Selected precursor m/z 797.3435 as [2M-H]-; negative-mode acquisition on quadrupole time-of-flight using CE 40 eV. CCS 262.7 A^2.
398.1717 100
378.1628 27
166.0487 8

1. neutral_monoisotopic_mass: 399.1770
2. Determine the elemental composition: C19H24F3N3O3
3. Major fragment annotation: 166.0487 C6H7F3NO-
4. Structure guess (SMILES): COc1ccccc1N1CCC(CNC(=O)C2CCC(C(F)(F)F)NC2=O)C1
